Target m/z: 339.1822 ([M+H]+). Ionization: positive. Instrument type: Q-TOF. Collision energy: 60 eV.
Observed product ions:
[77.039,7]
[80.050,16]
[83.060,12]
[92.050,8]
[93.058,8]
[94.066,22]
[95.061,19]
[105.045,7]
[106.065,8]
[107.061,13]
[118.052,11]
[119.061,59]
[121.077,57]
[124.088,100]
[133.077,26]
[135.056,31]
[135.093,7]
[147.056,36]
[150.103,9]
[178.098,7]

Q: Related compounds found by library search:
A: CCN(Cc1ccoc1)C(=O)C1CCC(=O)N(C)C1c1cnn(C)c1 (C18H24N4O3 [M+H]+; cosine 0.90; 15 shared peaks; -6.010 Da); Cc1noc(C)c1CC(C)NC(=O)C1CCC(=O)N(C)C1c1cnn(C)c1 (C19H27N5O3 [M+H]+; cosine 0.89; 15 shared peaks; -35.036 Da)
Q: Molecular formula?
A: C19H22N4O2
Q: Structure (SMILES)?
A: CN1C(=O)CCC(C(=O)N2Cc3ccccc3C2)C1c1cnn(C)c1
